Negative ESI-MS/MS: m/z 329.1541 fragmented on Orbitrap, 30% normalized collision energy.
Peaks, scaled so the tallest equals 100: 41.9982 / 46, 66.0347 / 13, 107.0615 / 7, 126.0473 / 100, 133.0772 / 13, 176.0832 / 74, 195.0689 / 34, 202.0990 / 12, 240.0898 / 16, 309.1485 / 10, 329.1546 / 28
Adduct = [M-H]-
Neutral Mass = 330.1604
Diagnostic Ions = 41.9982 = cyanate
Formula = C16H19FN6O
Smiles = Cc1ncnc(N2CCN(C(=O)c3cc(C4CC4)[nH]n3)CC2)c1F
